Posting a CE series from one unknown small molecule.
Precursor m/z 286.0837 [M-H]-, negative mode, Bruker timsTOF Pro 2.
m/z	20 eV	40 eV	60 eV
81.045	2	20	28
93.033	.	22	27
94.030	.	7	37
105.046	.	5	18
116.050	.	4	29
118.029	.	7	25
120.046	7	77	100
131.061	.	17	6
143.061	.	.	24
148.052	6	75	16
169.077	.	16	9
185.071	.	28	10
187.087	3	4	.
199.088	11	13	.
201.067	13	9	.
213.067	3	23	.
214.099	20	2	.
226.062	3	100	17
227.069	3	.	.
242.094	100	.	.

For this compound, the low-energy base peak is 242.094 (C13H12N3O2-) and the high-energy base peak is 120.046 (C7H6NO-).
Fragments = 242.094 C13H12N3O2-; 226.062 C12H8N3O2-; 214.099 C12H12N3O-; 213.067 C12H9N2O2-; 148.052 C7H6N3O-; 120.046 C7H6NO-; 105.046 C6H5N2-; 94.030 C5H4NO-
Formula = C14H13N3O4
Smiles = Cc1ccc(C(=O)N2CCc3occc3C2C(=O)O)nn1
